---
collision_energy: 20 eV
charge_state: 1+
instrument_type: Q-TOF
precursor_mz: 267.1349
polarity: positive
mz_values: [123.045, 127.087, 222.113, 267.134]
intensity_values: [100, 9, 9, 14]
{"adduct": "[M+H]+", "candidate_formulas": "C10H19FN2O5 (-0.7 ppm), C13H18N2O4 (+3.6 ppm), C11H15FN6O (-5.7 ppm), C8H19ClN6O2 (+6.8 ppm); 17 CHNOPSFCl formulas within 10 ppm", "formula": "C13H18N2O4", "fragments": "222.113 C12H16NO3+; 127.087 C6H11N2O+; 123.045 C7H7O2+", "smiles": "CCc1occc1C(=O)N1CCCC(O)(C(N)=O)C1"}
